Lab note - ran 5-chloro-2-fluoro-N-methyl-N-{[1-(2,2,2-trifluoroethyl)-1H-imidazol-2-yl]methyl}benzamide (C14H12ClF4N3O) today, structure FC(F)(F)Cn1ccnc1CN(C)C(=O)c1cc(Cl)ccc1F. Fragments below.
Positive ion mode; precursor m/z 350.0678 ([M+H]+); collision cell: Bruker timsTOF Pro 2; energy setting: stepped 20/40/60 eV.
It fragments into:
350.068  23 [C14H13ClF4N3O+], 163.048  100, 156.986  19 [C7H3ClFO+], 128.991  6 [C6H3ClF+]
